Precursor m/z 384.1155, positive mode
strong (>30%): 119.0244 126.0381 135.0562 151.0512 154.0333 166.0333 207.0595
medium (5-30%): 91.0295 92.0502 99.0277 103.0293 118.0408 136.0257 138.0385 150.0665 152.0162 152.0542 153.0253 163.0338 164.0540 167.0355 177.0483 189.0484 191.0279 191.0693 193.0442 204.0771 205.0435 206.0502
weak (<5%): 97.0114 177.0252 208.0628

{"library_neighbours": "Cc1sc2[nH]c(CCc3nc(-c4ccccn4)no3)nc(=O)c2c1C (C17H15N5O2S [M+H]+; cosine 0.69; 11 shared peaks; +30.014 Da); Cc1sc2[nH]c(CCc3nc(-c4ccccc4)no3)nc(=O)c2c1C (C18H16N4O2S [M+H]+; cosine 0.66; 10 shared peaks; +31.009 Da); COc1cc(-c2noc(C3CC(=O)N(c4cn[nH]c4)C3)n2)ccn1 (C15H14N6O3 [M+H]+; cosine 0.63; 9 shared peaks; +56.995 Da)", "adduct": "[M+H]+", "neutral_mass": "383.1052", "candidate_formulas": "C13H22ClN3O8 (-3.4 ppm), C11H23F2NO9S (+5.4 ppm), C18H17N5O3S (+7.9 ppm), C10H18F5N5O3S (+8.3 ppm), C19H17N3O6 (-9.2 ppm); 137 CHNOPSFCl formulas within 10 ppm", "formula": "C18H17N5O3S", "precursor_ion": "C18H18N5O3S+", "groups": "methoxy, pyridine, thiophene, pyrimidine", "smiles": "[nH]1c(CCc2nc(-c3ccnc(OC)c3)no2)nc(=O)c2c(C)c(C)sc12", "instrument": "Bruker timsTOF Pro 2", "collision_energy": "60 eV", "ccs": "188.4"}
